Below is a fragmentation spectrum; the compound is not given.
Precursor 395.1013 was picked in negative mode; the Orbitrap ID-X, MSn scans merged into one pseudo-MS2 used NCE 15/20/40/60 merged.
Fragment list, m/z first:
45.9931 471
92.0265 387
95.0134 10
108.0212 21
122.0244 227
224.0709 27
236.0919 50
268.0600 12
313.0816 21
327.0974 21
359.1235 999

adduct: [M+Cl]-
neutral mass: 360.1321
precursor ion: C18H20ClN2O6-
fragments: 359.1235 C18H19N2O6-; 122.0244 C6H4NO2-; 45.9931 NO2-
neutral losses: ClH (hydrogen chloride) to 359.1235
formula: C18H20N2O6
rdbe: 10
class: Hydropyridines
groups: ester, methoxy, nitro, benzene ring
smiles: CCOC(=O)C1=C(C)NC(C)=C(C(=O)OC)C1c1cccc([N+](=O)[O-])c1
name: nitrendipine
